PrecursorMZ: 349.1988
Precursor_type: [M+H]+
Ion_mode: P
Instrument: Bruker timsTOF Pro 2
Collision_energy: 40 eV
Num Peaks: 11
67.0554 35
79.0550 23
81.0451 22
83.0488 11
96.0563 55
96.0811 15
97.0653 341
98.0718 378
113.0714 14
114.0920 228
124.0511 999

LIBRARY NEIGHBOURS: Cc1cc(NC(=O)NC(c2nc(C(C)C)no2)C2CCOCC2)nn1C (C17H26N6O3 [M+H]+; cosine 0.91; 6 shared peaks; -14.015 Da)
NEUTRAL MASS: 348.1910
FORMULA: C16H24N6O3
FRAGMENTS: 124.0511 C5H6N3O+, 114.0920 C6H12NO+, 98.0718 C4H8N3+, 97.0653 C6H9O+, 96.0563 C4H6N3+
SMILES: CC(C)c1noc(C(NC(=O)Nc2ccn(C)n2)C2CCOCC2)n1
